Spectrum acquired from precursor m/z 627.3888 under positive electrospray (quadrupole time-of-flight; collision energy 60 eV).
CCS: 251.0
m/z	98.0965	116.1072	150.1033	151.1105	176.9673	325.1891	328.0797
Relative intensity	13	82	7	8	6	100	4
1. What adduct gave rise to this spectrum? [2M+Na]+
2. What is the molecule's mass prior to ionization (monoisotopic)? 302.1994
3. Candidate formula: C18H26N2O2
4. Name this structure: (3R)-3-(hydroxymethyl)-N-[(1RS,3SR)-3-phenylcyclopentyl]piperidine-1-carboxamide
5. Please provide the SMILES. O=C(NC1CCC(c2ccccc2)C1)N1CCCC(CO)C1
